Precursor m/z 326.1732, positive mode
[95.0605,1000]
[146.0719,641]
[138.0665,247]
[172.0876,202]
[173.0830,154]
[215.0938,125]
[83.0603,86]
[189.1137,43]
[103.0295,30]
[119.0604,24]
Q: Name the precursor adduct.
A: [M+H]+
Q: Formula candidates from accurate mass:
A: C13H28NO6P (+1.5 ppm), C16H19N7O (+2.5 ppm), C10H21F2N7O3 (-4.5 ppm), C21H21F2N (+5.3 ppm), C20H23NO3 (-5.8 ppm); 33 CHNOPSFCl formulas within 10 ppm
Q: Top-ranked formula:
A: C16H19N7O
Q: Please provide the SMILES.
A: N(Cc1ccnn1C)C(=O)N1CCN(c2ccc(C#N)cn2)CC1
Q: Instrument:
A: Bruker timsTOF Pro 2
Q: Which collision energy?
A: 40 eV
Q: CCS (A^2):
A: 165.2
